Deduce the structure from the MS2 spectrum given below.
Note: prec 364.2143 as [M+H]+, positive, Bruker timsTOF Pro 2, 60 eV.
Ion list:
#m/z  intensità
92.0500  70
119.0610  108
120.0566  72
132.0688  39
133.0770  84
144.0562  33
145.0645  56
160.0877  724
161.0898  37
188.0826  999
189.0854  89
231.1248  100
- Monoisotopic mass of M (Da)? 363.2059
- Molecular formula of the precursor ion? C21H26N5O+
- Which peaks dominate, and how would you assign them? 231.1248 C12H15N4O+, 188.0826 C10H10N3O+, 160.0877 C9H10N3+, 144.0562 C8H6N3+
- Propose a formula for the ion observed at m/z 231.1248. C12H15N4O+
- Going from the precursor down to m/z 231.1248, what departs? C9H11N
- Provide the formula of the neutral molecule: C21H25N5O
- Note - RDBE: 12
- What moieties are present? amide, tertiary amine, benzene ring, pyridine, pyrazole
- Identity: 1,3,6-trimethyl-N-[2-(1,2,3,4-tetrahydroisoquinolin-2-yl)ethyl]-1H-pyrazolo[3,4-b]pyridine-5-carboxamide
- SMILES: Cc1nc2c(cc1C(=O)NCCN1CCc3ccccc3C1)c(C)nn2C
